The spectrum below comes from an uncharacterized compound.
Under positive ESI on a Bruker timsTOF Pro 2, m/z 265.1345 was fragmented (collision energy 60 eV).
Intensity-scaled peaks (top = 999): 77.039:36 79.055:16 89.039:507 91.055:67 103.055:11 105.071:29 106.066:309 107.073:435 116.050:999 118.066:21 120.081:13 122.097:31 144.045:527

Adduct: [M+H]+
What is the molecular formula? C17H16N2O
Write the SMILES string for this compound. c1cc(NC(=O)c2c[nH]c3ccccc23)c(C)cc1C
